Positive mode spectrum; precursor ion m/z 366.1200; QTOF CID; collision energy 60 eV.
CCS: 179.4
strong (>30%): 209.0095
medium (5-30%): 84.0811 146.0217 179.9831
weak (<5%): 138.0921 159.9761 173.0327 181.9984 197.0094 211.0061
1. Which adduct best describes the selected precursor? [M+H]+
2. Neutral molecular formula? C15H19ClF3N3O2
3. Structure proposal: c1c(C(F)(F)F)cnc(NCCC(=O)N2CCCC(OC)C2)c1Cl
